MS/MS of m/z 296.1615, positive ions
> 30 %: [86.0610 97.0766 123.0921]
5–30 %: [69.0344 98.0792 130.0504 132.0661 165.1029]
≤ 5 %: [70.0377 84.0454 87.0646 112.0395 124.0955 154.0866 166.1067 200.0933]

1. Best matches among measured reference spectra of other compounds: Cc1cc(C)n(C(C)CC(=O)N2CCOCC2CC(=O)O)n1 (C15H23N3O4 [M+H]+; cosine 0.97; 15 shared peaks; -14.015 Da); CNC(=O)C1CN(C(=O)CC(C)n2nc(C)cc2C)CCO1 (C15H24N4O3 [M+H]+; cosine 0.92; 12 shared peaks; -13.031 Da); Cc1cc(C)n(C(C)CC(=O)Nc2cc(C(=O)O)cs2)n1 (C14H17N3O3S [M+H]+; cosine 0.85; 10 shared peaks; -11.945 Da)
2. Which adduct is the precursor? [M+H]+
3. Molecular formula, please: C14H21N3O4
4. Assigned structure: Cc1cc(C)n(C(C)CC(=O)N2CCOC(C(=O)O)C2)n1
5. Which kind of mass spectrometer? Bruker timsTOF Pro 2
6. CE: 40 eV
7. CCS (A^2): 166.4
